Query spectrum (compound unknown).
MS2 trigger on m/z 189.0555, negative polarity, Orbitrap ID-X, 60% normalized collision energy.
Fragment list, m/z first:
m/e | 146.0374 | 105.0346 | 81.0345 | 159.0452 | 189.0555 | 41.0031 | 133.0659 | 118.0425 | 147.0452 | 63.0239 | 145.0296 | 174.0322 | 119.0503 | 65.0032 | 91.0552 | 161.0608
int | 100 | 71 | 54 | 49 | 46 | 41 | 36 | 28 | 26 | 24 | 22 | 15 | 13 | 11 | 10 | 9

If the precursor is [M-H]-, then M = 189.0555 + 1.0073 = 190.0628 Da.
Mass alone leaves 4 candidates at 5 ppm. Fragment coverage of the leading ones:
C11H10O3 -1.1 ppm, 100%
C6H11ClN4O +3.4 ppm, 26%
C5H11N4O2P +4.3 ppm, 76%
Only C11H10O3 explains m/z 159.0452, assigning it to C10H7O2-; C5H11N4O2P does not.
Selected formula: C11H10O3 (error -1.1 ppm, RDBE 7).
Assigned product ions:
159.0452 C10H7O2-, loss of formaldehyde (CH2O)
147.0452 C9H7O2-, loss of C2H2O
146.0374 C9H6O2-, loss of C2H3O
133.0659 C9H9O-, loss of C2O2
118.0425 C8H6O-, loss of C3H3O2
Hence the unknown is Cc1cc2c(C)cc(O)cc2c(=O)o1, corresponding to C11H10O3.
Which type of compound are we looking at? Isocoumarins and derivatives
